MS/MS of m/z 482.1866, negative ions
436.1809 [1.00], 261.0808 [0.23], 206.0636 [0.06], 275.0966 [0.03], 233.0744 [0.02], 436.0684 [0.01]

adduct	[M+HCOO]-
formula	C23H27N5O2S
fragments	436.1809 C23H26N5O2S-; 275.0966 C13H15N4OS-; 261.0808 C12H13N4OS-; 206.0636 C11H12NOS-
groups	amide, thioether, benzene ring
smiles	CCc1cccc(C)c1NC(=O)CSc1nnc(CNC(=O)c2cccc(C)c2)n1C
instrument	Orbitrap ID-X
collision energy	20% (normalized)
